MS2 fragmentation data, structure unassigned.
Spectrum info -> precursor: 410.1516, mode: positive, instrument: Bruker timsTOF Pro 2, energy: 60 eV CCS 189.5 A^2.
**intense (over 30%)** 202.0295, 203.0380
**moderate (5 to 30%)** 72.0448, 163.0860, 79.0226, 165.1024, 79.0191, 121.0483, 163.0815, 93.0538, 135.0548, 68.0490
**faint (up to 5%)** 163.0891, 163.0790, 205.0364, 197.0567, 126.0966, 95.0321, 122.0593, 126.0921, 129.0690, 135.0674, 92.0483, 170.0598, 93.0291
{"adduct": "[M+Na]+", "formula": "C20H25N3O3S", "smiles": "Cc1noc(C)c1CSc1ccccc1C(=O)NCCC(=O)N1CCCC1"}
